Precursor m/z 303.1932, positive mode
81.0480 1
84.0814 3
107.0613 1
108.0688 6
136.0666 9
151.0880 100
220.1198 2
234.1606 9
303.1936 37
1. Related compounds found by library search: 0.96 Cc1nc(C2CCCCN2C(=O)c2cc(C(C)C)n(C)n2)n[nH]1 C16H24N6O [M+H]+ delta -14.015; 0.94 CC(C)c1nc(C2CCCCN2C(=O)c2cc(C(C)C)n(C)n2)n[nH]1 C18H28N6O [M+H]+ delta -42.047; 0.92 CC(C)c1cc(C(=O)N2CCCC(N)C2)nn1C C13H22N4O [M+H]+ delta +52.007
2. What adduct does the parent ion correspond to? [M+H]+
3. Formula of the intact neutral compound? C15H22N6O
4. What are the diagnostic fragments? 84.0814 = tetrahydropyridinium (piperidine type)
5. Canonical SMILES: CC(C)c1cc(C(=O)N2CCCCC2c2nc[nH]n2)nn1C
6. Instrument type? Bruker timsTOF Pro 2
7. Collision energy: 20/40/60 eV combined
8. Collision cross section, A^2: 173.3
